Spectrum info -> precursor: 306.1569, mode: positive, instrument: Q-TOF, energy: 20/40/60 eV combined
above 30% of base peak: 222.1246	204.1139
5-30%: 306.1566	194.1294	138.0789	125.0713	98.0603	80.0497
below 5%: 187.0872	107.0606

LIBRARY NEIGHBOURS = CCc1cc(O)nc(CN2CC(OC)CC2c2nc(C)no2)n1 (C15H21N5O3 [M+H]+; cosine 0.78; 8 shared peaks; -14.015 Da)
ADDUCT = [M+H]+
FORMULA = C14H19N5O3
PRECURSOR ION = C14H20N5O3+
FRAGMENTS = 222.1246 C11H16N3O2+, 204.1139 C11H14N3O+, 194.1294 C10H16N3O+, 98.0603 C5H8NO+, 80.0497 C5H6N+
SMILES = CCc1cc(O)nc(CN2CC(O)CC2c2nc(C)no2)n1
